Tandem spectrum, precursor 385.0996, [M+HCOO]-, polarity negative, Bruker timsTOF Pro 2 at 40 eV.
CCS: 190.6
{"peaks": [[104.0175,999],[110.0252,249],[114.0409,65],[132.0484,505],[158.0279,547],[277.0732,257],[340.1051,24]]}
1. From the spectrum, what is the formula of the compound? C16H21ClN2O2S
2. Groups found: alcohol; urea; thioether; benzene ring; aryl chloride
3. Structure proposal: O=C(NCC1(O)CCSC1)NCC1(c2ccc(Cl)cc2)CC1
